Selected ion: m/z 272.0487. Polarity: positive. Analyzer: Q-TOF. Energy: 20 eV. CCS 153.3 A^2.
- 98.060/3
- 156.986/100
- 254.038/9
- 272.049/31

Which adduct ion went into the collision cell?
[M+H]+
State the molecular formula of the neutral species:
C12H11ClFNO3
Formula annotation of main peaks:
254.038 C12H10ClFNO2+, 156.986 C7H3ClFO+, 98.060 C5H8NO+
Neutral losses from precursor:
H2O (water) to 254.038
What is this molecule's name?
1-(2-chloro-3-fluorobenzoyl)pyrrolidine-3-carboxylic acid
Molecular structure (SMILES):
O=C(O)C1CCN(C(=O)c2cccc(F)c2Cl)C1
